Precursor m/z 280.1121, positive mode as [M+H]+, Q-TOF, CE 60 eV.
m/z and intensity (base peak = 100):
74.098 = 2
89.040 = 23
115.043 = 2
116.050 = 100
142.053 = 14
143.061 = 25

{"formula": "C13H17N3O2S", "smiles": "CCN(CC)S(=O)(=O)Nc1cccc2cccnc12"}
